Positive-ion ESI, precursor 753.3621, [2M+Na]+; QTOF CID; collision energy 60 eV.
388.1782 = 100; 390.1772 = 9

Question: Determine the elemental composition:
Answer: C19H28ClN3O2
